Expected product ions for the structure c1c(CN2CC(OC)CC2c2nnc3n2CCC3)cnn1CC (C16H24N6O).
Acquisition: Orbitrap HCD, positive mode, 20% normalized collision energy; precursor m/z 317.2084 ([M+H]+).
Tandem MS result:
109.076	75	C6H9N2+
110.071	4	C5H8N3+
208.144	100	C11H18N3O+
218.140	12
317.208	3	C16H25N6O+
